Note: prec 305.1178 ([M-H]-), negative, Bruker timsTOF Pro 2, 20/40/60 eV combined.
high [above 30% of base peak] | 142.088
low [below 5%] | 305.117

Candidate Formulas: C12H22N2O5S (+0.4 ppm), C7H17F3N6O4 (-4.1 ppm), C17H19FO4 (-5.4 ppm), C16H14N6O (+7.1 ppm), C12H23ClN4OS (-9.9 ppm); 43 CHNOPSFCl formulas within 10 ppm
Formula: C12H22N2O5S
Smiles: CC1CCN(C(=O)NCC(C)S(C)(=O)=O)CC1C(=O)O
